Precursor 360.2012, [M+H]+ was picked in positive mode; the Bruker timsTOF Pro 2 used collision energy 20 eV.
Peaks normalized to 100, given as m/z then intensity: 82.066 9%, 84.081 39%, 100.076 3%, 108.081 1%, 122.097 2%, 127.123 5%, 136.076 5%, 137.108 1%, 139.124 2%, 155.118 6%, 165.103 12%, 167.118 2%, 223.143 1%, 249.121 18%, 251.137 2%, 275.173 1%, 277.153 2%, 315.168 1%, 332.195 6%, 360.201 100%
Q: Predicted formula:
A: C16H24F3N5O
Q: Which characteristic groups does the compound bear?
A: amide; secondary amine; piperidine; trifluoromethyl
Q: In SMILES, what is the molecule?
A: Cc1c(C(=O)NC2CCCCC2C(F)(F)F)nnn1C1CCNCC1
